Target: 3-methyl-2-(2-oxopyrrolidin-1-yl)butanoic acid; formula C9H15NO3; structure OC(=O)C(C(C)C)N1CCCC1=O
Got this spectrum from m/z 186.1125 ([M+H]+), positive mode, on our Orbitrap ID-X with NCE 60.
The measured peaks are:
# Large, above 30% of base peak
55.0540 [C4H7+]	69.0331 [C4H5O+]	72.0804 [C4H10N+]	86.0596 [C4H8NO+]
# Medium, 5-30%
41.0384 [C3H5+]	70.0648 [C4H8N+]	98.0596 [C5H8NO+]	140.1066 [C8H14NO+]
# Small, below 5%
44.0129 [CH2NO+]	56.0492 [C3H6N+]	84.0804 [C5H10N+]	112.1117 [C7H14N+]
